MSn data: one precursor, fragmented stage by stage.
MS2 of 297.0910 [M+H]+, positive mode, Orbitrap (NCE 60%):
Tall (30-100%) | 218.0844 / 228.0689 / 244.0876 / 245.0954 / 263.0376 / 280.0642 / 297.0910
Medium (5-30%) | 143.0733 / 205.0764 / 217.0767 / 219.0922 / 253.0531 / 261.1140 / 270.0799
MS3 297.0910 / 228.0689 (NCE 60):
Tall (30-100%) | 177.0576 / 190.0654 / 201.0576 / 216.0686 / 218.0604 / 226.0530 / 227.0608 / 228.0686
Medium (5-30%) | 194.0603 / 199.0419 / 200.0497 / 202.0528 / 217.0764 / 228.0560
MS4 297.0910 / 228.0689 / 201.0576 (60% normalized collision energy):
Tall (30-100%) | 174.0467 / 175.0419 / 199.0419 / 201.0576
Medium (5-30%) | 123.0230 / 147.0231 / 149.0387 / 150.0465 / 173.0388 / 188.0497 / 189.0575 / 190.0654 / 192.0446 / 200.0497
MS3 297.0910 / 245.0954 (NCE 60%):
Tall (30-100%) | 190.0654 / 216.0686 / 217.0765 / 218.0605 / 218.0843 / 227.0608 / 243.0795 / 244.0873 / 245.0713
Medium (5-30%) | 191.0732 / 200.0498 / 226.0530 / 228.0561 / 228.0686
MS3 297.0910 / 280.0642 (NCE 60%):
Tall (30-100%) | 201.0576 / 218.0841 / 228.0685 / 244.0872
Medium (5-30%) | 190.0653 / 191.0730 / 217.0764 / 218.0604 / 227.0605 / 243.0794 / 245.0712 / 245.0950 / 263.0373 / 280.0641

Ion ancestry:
C16H14ClN4+, minus ClH6N2 gives C16H8N2+, minus CHN gives C15H7N+
C16H14ClN4+, minus ClH3N gives C16H11N3+
C16H14ClN4+, minus H3N gives C16H11ClN3+
1. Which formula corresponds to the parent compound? C16H13ClN4
2. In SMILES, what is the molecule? Nc1ccc(-c2cnc(N)c(-c3ccc(Cl)cc3)c2)cn1
